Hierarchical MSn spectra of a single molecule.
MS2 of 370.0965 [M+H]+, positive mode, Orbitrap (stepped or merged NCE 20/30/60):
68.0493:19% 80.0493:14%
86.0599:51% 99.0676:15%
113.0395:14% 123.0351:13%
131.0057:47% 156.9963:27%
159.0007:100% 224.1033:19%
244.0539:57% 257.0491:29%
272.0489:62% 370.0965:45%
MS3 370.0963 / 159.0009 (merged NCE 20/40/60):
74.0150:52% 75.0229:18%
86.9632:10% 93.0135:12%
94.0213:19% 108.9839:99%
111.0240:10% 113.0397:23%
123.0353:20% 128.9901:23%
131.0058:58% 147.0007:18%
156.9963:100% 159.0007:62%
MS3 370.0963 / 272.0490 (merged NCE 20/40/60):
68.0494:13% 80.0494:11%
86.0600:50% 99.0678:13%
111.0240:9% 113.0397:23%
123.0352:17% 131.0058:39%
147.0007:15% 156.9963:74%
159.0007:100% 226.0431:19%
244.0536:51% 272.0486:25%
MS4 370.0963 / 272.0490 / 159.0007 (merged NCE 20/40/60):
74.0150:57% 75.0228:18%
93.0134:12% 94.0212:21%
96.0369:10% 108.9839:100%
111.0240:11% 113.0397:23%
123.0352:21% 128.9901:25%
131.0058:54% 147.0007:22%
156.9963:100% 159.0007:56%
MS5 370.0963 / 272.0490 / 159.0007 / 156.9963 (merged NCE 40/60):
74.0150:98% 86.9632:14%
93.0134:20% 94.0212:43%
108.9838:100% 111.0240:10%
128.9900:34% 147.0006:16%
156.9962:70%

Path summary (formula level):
C16H18ClFN3O4+, minus C9H13N3O3 gives C7H5ClFO+
C16H18ClFN3O4+, minus C4H6N2O gives C12H12ClFNO3+, minus C5H7NO2 gives C7H5ClFO+
Top-ranked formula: C16H17ClFN3O4
Which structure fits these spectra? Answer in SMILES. CCc1nnc(C2CC(O)CN2C(=O)COc2ccc(F)c(Cl)c2)o1
